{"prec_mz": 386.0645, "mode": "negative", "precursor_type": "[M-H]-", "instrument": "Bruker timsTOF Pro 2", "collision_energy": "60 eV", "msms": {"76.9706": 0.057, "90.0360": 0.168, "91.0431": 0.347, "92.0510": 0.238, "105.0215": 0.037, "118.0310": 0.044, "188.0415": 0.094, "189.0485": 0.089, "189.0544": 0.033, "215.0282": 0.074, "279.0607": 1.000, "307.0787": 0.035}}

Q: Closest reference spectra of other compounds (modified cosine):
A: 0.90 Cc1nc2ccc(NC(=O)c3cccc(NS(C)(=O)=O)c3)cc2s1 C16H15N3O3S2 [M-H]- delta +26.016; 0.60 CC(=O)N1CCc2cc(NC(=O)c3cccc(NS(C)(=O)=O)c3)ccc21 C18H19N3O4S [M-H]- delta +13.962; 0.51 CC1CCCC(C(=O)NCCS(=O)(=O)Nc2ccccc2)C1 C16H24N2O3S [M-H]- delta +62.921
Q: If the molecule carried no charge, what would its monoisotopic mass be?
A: 387.0711
Q: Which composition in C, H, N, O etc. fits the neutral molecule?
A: C18H17N3O3S2
Q: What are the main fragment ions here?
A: 279.0607 C16H11N2OS-, 189.0485 C10H9N2S-, 92.0510 C6H6N-, 91.0431 C6H5N-, 90.0360 C6H4N-
Q: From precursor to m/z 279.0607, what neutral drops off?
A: C2H5NO2S
Q: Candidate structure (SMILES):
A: CS(=O)(=O)Nc1cccc(C(=O)Nc2ccc3nc(C4CC4)sc3c2)c1
